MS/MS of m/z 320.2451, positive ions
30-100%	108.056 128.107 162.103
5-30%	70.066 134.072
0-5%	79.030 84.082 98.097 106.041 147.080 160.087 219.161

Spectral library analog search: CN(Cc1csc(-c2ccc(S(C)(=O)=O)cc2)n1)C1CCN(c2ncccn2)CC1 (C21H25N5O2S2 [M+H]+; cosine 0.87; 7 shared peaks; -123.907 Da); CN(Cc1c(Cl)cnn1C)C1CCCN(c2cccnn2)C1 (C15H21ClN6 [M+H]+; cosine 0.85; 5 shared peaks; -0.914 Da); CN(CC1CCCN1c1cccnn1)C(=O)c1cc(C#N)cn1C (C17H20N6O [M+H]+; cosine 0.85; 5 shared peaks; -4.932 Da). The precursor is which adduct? [M+H]+. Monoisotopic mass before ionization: 319.2372. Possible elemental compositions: C14H30FN5O2 (-1.7 ppm), C17H29N5O (+1.9 ppm), C16H34ClN3O (-3.8 ppm), C14H33N5OS (-8.6 ppm); 7 CHNOPSFCl formulas within 10 ppm. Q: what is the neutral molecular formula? C17H29N5O. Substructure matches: tertiary amine; piperidine; morpholine. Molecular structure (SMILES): CC1COCCN1CCN(C)C1CCN(c2cnccn2)CC1. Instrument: Bruker timsTOF Pro 2. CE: 40 eV. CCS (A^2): 181.1.
